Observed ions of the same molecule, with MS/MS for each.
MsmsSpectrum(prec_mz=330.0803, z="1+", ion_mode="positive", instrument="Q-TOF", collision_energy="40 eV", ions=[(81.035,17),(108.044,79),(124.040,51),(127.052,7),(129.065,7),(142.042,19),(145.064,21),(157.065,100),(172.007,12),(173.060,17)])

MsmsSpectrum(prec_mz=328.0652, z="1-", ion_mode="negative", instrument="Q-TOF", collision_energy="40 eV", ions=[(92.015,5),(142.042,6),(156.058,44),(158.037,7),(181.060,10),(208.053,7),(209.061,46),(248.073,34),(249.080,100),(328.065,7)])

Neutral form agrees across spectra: 329.0730 from 330.0803 as [M+H]+, 329.0725 from 328.0652 as [M-H]-.
FORMULA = C17H15NO4S
FRAGMENTS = from the [M-H]- precursor, 156.058 C11H8O-, 142.042 C10H6O-
SMILES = COc1ccc2cc(S(=O)(=O)Nc3cccc(O)c3)ccc2c1
